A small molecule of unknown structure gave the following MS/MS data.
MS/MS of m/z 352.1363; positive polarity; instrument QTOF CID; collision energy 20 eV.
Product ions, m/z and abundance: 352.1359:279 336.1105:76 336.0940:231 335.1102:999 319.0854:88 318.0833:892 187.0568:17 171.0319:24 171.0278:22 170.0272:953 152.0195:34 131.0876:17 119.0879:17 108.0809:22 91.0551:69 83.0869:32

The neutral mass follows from [M+NH4]+ as 352.1363 - 18.0338 = 334.1025 Da.
87 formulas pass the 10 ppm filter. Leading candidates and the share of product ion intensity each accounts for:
C11H16F2N6O2S +0.4 ppm, 86%
C13H22N2O4S2 +1.1 ppm, 84%
C12H20FN4O2PS -1.2 ppm, 85%
C13H20ClFN4OS -1.7 ppm, 59%
C14H15FN6OS +3.8 ppm, 85%
Rather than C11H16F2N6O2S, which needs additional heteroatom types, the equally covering C13H22N2O4S2 is selected (+1.1 ppm, RDBE 4).
Which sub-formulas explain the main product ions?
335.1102 C13H23N2O4S2+, loss of ammonia from the adduct (H3N)
318.0833 C13H20NO4S2+, loss of H6N2
170.0272 C7H8NO2S+, loss of C6H18N2O2S
91.0551 C7H7+, loss of C6H19N3O4S2; benzyl/tropylium
83.0869 C6H11+, loss of C7H15N3O4S2
Assign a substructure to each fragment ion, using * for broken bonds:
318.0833 *S(=O)(=O)c1cccc(CNS(=O)(=O)CCC(C)(C)C)c1
170.0272 *Cc1cccc(S(N)(=O)=O)c1
91.0551 *Cc1cccc(*)c1
83.0869 *CCC(C)(C)C
The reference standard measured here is 3-[(3,3-dimethylbutanesulfonamido)methyl]benzene-1-sulfonamide, C13H22N2O4S2, CC(C)(C)CCS(=O)(=O)NCc1cccc(S(N)(=O)=O)c1.
